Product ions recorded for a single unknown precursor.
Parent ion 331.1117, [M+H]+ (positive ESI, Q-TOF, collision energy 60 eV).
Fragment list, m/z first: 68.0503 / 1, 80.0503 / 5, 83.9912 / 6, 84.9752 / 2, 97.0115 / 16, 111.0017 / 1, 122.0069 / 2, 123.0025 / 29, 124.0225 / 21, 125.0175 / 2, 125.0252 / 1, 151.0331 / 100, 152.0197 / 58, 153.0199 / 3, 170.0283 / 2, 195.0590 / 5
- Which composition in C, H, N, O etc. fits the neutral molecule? C17H18N2O3S
- Groups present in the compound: amide; methoxy; benzene ring; thiazole
- Structure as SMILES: COc1ccc2c(c1)CN(C(=O)c1csc(C3CC3)n1)CCO2
